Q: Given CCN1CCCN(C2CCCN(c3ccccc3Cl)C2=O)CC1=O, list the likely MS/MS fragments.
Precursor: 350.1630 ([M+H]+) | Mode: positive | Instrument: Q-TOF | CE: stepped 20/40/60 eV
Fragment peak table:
| m/z (Th) | Rel. Int. % | Annotation |
| :--- | :--- | :--- |
| 72.081 | 31 | C4H10N+ |
| 84.081 | 12 | C5H10N+ |
| 178.043 | 25 | C10H9ClN+ |
| 180.058 | 54 | C10H11ClN+ |
| 195.150 | 15 | C11H19N2O+ |
| 223.100 | 14 | C12H16ClN2+ |
| 251.095 | 37 | C13H16ClN2O+ |
| 265.111 | 54 | C14H18ClN2O+ |
| 322.169 | 100 | C17H25ClN3O+ |
| 350.164 | 77 | C18H25ClN3O2+ |
Collision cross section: 177.8
